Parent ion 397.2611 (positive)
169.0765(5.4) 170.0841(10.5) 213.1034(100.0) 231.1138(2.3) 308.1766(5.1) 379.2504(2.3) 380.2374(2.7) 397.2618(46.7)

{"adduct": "[M+H]+", "formula": "C23H32N4O2", "fragments": "308.1766 C19H22N3O+, 213.1034 C13H13N2O+, 170.0841 C11H10N2+, 169.0765 C11H9N2+", "smiles": "Cc1cc(C)cc(-n2nc(C(=O)N3CCCC(C4CC(N)CCO4)C3)cc2C)c1", "instrument": "Bruker timsTOF Pro 2", "collision_energy": "20/40/60 eV combined", "ccs": "204.3"}
